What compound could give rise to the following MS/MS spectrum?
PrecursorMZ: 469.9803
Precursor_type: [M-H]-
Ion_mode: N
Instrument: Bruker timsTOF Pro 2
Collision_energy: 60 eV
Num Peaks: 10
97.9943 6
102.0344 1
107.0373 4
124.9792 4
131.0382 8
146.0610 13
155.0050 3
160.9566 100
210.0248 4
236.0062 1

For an [M-H]- ion, the uncharged species has mass 469.9803 + 1.0073 = 470.9876 Da.
Taking C18H15Cl2N3O4S2 from the 382 candidates at 10 ppm (-1.1 ppm error, RDBE 12).
Major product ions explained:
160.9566 C6H3Cl2O-, loss of C12H11N3O3S2
146.0610 C9H8NO-, loss of C9H6Cl2N2O3S2
124.9792 C6H2ClO-, loss of C12H12ClN3O3S2
97.9943 C3H2N2S-, loss of C15H12Cl2NO4S
We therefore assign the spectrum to CC(Oc1ccc(Cl)cc1Cl)C(=O)Nc1ccc(S(=O)(=O)Nc2nccs2)cc1, a compound of formula C18H15Cl2N3O4S2.
